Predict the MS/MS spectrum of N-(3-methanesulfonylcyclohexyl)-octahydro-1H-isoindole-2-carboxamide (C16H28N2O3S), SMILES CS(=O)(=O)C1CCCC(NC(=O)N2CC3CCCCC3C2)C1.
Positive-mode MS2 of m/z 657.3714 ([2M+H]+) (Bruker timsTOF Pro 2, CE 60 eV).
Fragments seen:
{67.055, 0.02} / {95.086, 0.02} / {109.101, 0.17} / {126.128, 0.27} / {152.108, 1.00} / {204.069, 0.03} / {249.197, 0.08} / {329.189, 0.56}
Collision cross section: 253.2
